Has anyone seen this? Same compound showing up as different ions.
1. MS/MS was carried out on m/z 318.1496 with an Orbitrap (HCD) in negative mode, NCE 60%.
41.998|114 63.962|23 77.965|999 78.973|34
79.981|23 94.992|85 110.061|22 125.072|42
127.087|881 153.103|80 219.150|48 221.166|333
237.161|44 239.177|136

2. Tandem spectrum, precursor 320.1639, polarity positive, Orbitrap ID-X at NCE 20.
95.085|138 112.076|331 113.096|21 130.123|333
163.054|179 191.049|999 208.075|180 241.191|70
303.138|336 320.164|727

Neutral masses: 319.1569 from 318.1496 as [M-H]-; 319.1566 from 320.1639 as [M+H]+.
Q: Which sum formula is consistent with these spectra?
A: C13H25N3O4S
Q: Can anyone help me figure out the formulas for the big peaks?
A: from the [M+H]+ precursor, 303.138 C13H23N2O4S+, 208.075 C6H14N3O3S+, 191.049 C6H11N2O3S+, 130.123 C7H16NO+, 112.076 C6H10NO+
Q: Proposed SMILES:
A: NS(=O)(=O)N1CCC(C(=O)NC2CCC(CO)CC2)CC1
